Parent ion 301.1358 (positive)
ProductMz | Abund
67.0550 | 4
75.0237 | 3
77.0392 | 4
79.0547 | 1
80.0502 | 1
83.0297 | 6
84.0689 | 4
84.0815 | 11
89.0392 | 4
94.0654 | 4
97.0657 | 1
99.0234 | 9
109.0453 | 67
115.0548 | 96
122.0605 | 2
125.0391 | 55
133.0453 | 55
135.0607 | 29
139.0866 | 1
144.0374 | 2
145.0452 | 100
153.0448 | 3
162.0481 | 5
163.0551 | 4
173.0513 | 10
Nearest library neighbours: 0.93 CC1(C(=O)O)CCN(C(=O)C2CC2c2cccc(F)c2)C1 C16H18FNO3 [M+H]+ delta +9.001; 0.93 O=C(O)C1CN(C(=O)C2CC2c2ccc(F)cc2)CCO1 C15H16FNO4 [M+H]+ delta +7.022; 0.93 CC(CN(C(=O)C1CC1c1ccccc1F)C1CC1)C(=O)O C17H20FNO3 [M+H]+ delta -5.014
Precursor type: [M+H]+
Write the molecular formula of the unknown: C17H17FN2O2
Hallmark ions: 109.0453 = fluorobenzyl
Structural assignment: c1(C2CC2C(=O)Nc2noc3c2CCCC3)ccc(F)cc1
Proper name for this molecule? 2-(4-fluorophenyl)-N-(4,5,6,7-tetrahydro-1,2-benzoxazol-3-yl)cyclopropane-1-carboxamide
Instrument: Bruker timsTOF Pro 2
Collision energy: 60 eV
Collision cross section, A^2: 177.2
